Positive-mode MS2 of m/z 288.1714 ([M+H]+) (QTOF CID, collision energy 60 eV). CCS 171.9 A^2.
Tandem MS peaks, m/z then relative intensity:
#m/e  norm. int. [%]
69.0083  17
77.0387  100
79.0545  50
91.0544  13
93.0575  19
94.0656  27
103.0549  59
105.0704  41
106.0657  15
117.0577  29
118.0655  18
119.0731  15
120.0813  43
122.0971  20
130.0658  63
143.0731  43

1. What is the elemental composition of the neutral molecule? C16H21N3O2
2. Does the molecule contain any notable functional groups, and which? amide; benzene ring
3. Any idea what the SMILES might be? CCc1ccccc1NC(=O)CCc1nc(C(C)C)no1
